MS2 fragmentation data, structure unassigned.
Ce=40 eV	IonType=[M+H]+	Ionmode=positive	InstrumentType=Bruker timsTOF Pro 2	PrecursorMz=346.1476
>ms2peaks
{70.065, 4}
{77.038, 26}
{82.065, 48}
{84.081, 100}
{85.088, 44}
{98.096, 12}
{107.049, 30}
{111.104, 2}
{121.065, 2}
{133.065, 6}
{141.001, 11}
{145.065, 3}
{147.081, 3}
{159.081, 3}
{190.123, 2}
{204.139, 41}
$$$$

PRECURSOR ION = C19H24NO3S+
FRAGMENTS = 85.088 C5H11N+; 84.081 C5H10N+; 82.065 C5H8N+
FORMULA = C19H23NO3S
GROUPS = phenol, sulfonamide, benzene ring, piperidine
SMILES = O=S(=O)(c1ccccc1)N1CCC(CCc2ccc(O)cc2)CC1
NAME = 4-{2-[1-(benzenesulfonyl)piperidin-4-yl]ethyl}phenol
